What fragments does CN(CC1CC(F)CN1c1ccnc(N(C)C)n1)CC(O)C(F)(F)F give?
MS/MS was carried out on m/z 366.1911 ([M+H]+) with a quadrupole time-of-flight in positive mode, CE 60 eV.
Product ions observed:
<p m="95.0609" h="214"/>,
<p m="108.0564" h="321"/>,
<p m="122.0719" h="1000"/>,
<p m="163.0992" h="444"/>,
<p m="164.1067" h="444"/>,
<p m="189.1142" h="250"/>,
<p m="203.1302" h="783"/>,
<p m="223.1364" h="372"/>
